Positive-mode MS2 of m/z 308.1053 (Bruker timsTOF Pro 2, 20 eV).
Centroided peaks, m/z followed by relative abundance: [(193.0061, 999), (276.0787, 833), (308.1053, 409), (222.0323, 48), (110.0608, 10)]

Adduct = [M+H]+
Formula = C16H18ClNO3
Fragments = 276.0787 C15H15ClNO2+, 222.0323 C11H9ClNO2+, 193.0061 C10H6ClO2+
Groups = amide, methoxy, benzene ring, piperidine, furan, aryl chloride
Smiles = COC1CCN(C(=O)c2oc3ccc(Cl)cc3c2C)CC1
